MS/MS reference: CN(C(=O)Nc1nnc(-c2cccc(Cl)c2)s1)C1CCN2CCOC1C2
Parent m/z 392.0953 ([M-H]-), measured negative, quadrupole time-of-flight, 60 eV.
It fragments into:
127.0846 144
127.0882 999
150.0670 253
195.0864 172
195.0907 216
223.1205 235
223.1238 94
223.1271 158
Ion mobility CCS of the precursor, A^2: 201.1
